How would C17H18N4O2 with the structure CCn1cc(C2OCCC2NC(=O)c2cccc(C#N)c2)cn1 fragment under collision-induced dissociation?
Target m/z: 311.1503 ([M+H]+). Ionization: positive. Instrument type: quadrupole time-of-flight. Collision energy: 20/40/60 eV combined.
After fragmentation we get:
strong (>30%): 102.034 130.029 215.082
medium (5-30%): 97.076 109.076 147.092 164.119 165.103 293.140 311.151
weak (<5%): 75.023 81.044 137.071 137.108 181.122 281.139
Collision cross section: 183.8
